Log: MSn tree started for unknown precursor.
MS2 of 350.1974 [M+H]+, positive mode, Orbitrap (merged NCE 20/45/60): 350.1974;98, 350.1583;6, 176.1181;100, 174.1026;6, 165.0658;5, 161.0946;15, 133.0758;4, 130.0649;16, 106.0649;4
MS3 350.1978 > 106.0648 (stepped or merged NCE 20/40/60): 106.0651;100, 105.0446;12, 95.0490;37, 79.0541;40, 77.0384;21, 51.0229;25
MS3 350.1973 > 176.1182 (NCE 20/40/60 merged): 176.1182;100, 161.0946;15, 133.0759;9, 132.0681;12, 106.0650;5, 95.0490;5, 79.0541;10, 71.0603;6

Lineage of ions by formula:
C20H24N5O+ -(C10H10N2O)-> C10H14N3+
Question: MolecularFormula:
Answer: C20H23N5O
Question: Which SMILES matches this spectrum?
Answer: CN(C)c1ncc2c(n1)CCC(NC(=O)Cn1ccc3ccccc31)C2
